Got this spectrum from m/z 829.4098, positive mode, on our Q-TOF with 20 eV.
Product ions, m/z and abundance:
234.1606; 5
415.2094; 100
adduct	[2M+H]+
neutral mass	414.2016
formula	C20H26N6O4
fragments	415.2094 C20H27N6O4+, 234.1606 C13H20N3O+
smiles	Cc1ncc([N+](=O)[O-])cc1C(=O)NCC1CC(=O)N(C(C)(C)C)C1c1cnn(C)c1
